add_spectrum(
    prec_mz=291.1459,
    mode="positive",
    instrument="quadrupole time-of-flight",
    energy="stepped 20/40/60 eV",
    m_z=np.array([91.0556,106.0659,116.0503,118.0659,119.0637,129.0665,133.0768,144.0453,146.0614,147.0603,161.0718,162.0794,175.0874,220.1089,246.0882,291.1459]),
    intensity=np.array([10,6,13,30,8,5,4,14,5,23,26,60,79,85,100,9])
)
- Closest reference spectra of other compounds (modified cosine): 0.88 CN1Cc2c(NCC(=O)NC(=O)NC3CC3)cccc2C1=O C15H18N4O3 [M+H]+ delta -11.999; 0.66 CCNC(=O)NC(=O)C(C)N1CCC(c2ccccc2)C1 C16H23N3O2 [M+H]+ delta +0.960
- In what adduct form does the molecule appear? [M+H]+
- Which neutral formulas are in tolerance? C9H21F3N4OS (-0.7 ppm), C14H18N4O3 (+2.5 ppm), C12H23N2O4P (-3.2 ppm); 19 CHNOPSFCl formulas within 10 ppm
- Candidate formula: C14H18N4O3
- Structure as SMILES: CCNC(=O)NC(=O)CNc1cccc2c1CN(C)C2=O
